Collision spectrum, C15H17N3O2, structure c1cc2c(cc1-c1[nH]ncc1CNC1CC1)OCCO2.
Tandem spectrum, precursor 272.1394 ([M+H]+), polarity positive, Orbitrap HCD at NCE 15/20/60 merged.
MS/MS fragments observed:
big peaks (>30%) at m/z 215.0818.
mid-size peaks (5-30%) at m/z 159.0555, 131.0605, 132.0445, 188.0709.
small peaks (<5%) at m/z 104.0495, 198.0553, 115.0543.
